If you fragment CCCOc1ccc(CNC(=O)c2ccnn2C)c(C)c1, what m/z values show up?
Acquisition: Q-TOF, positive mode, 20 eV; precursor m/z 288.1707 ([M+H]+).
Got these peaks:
Dominant (30-100%)	121.065 [C8H9O+] 163.112 [C11H15O+] 288.171 [C16H22N3O2+]
Intermediate (5-30%)	109.040 [C5H5N2O+] 126.067 [C5H8N3O+] 138.067 [C6H8N3O+]
Ion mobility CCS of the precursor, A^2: 184.8
